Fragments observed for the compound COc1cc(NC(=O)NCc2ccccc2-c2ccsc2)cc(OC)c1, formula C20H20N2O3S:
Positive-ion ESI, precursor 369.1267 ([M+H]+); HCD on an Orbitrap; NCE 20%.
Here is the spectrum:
{"m_z": [154.086, 173.042, 180.066, 197.092, 209.092, 369.126], "rel": [66, 1000, 135, 250, 63, 30]}
